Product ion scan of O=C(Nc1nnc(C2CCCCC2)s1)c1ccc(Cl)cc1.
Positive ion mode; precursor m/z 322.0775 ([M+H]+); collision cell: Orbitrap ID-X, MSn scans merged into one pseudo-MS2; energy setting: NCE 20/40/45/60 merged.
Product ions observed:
50.0151=37 / 51.0229=41 / 53.0021=40 / 55.0541=84 C4H7+ / 65.0385=26 / 74.0150=108 C6H2+ / 75.0228=829 C6H3+ / 83.0853=105 C6H11+ / 84.9838=67 / 86.9995=24 / 93.0334=45 / 94.0412=38 / 110.0961=105 / 110.9995=127 C6H4Cl+ / 129.0100=345 / 138.9944=999 C7H4ClO+ / 139.0056=594 / 322.0775=765 C15H17ClN3OS+
